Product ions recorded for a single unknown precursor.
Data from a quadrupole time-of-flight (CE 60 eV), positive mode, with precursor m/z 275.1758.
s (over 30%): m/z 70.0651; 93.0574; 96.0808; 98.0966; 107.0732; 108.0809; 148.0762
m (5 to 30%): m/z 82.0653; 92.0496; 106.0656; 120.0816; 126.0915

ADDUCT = [M+H]+
FORMULA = C16H22N2O2
SMILES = CN1CCC(C(=O)Nc2ccc3c(c2)CCCO3)CC1
